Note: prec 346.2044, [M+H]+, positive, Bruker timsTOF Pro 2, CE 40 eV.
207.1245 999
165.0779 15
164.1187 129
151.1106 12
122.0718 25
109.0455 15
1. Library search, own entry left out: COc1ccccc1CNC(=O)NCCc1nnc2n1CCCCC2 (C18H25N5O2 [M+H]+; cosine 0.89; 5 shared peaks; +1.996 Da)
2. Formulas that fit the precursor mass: C20H28ClN3 (-0.2 ppm), C17H31NO4S (-0.7 ppm), C18H24FN5O (+1.8 ppm), C12H26F3N5O3 (-4.8 ppm), C19H33Cl2N (-5.5 ppm); 27 CHNOPSFCl formulas within 10 ppm
3. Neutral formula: C18H24FN5O
4. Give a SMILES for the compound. CN(Cc1ccc(F)cc1)C(=O)NCCc1nnc2n1CCCCC2
5. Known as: 1-[(4-fluorophenyl)methyl]-1-methyl-3-(2-{5H,6H,7H,8H,9H-[1,2,4]triazolo[4,3-a]azepin-3-yl}ethyl)urea
